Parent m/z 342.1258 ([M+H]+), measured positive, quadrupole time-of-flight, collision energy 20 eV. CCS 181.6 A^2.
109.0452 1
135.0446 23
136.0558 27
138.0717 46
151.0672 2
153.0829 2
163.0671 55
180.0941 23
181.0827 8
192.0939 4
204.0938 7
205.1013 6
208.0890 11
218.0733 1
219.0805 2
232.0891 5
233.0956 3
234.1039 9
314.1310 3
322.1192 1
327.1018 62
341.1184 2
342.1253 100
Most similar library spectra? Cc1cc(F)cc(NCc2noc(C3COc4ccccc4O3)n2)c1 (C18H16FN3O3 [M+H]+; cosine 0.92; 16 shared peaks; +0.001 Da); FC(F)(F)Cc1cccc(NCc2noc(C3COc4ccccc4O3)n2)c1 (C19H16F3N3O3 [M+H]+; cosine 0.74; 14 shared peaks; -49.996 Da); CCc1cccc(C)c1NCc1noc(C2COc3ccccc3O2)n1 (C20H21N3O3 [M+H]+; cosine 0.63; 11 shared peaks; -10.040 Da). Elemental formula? C18H16FN3O3. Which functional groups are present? aniline nitrogen; benzene ring; aryl fluoride. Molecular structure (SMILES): Cc1cc(NCc2noc(C3COc4ccccc4O3)n2)ccc1F. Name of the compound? N-{[5-(2,3-dihydro-1,4-benzodioxin-2-yl)-1,2,4-oxadiazol-3-yl]methyl}-4-fluoro-3-methylaniline.
